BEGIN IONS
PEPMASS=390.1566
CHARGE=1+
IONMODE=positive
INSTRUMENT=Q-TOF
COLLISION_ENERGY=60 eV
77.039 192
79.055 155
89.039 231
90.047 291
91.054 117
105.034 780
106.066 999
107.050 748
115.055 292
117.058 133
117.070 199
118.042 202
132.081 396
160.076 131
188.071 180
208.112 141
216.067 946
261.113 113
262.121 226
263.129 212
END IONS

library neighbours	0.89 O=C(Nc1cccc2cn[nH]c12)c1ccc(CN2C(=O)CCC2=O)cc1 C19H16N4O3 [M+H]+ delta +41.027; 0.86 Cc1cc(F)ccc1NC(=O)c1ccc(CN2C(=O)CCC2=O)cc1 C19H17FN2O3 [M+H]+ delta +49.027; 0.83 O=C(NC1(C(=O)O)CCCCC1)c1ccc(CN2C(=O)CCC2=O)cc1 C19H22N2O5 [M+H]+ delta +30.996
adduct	[M+H]+
candidate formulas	C13H21ClFN9O2 (+0.6 ppm), C21H19N5O3 (+1.4 ppm), C12H28ClN5O5S (-1.7 ppm); 103 CHNOPSFCl formulas within 10 ppm
formula	C21H19N5O3
fragments	216.067 C12H10NO3+; 132.081 C9H10N+; 107.050 C7H7O+; 106.066 C7H8N+; 105.034 C7H5O+
diagnostic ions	105.034 = benzoyl; 77.039 = phenyl
groups	amide; imide; benzene ring
smiles	c1cc(CN2C(=O)CCC2=O)ccc1C(=O)Nc1cccc(-c2n[nH]c(C)n2)c1
